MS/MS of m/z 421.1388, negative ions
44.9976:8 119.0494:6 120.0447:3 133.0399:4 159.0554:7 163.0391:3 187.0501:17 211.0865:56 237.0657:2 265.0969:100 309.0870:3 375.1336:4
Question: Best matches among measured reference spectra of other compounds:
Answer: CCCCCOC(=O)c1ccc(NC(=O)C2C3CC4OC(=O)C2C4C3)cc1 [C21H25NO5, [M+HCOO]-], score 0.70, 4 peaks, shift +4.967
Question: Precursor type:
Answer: [M+HCOO]-
Question: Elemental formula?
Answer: C22H20N2O4
Question: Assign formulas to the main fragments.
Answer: 265.0969 C16H13N2O2-, 211.0865 C13H11N2O-, 44.9976 CHO2-
Question: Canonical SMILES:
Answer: O=C(Nc1cccc(NC(=O)C2C3CC4OC(=O)C2C4C3)c1)c1ccccc1
Question: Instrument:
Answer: Orbitrap ID-X
Question: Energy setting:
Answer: NCE 60
